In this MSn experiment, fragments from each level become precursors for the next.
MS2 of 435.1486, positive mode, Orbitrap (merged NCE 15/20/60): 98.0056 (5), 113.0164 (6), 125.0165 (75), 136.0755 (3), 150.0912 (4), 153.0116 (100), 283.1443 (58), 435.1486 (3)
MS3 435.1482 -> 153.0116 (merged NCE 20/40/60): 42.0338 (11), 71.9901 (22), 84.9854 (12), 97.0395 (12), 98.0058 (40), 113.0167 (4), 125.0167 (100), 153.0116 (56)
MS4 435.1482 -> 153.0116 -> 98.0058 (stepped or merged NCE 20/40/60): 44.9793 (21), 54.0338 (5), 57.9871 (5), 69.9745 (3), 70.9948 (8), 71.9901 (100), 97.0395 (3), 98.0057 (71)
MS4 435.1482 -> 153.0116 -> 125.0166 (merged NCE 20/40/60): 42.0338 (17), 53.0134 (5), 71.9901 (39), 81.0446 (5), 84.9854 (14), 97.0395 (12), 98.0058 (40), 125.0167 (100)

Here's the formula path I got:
C23H23N4O3S+ -(C17H18N2O2)-> C6H5N2OS+ -(C2HNO)-> C4H4NS+
C23H23N4O3S+ -(C17H18N2O2)-> C6H5N2OS+ -(CO)-> C5H5N2S+
Adduct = [M+H]+
Formula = C23H22N4O3S
Smiles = COc1ccc(C2=NN(C(=O)CSc3ncccn3)C(c3ccc(OC)cc3)C2)cc1
